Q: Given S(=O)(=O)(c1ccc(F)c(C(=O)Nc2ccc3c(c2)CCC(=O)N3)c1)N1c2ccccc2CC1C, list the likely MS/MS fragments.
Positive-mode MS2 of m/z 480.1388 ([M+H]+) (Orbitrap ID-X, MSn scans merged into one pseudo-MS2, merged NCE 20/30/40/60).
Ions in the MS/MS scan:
strong (>30%): 91.054 118.065 132.081 133.088
medium (5-30%): 65.039 89.039 90.046 117.057 283.088
weak (<5%): 105.070 109.065 123.024
